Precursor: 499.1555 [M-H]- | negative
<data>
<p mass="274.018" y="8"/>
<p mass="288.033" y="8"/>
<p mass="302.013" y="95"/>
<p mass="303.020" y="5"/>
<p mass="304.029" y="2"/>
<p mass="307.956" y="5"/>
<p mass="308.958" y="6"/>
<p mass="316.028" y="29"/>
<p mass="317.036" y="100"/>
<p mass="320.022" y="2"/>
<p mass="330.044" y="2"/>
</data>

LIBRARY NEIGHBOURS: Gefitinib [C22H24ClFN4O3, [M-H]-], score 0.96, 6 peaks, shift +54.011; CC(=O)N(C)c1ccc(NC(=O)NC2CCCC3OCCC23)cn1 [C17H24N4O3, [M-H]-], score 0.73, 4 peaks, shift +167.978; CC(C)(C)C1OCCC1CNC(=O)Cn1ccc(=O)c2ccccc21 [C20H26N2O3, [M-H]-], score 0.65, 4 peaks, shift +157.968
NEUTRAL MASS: 500.1627
CANDIDATE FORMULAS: C25H26ClFN4O4 (+0.2 ppm), C20H23F3N6O6 (-0.7 ppm), C23H30F2N2O4S2 (+2.5 ppm); 206 CHNOPSFCl formulas within 5 ppm
FORMULA: C25H26ClFN4O4
RDBE: 14
SMILES: COc1cc2ncnc(Nc3ccc(F)c(Cl)c3)c2cc1OCCN1CC2(CC2)C2(C1)OCCO2
NAME: Simotinib
INSTRUMENT: Orbitrap ID-X
COLLISION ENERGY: NCE 45%
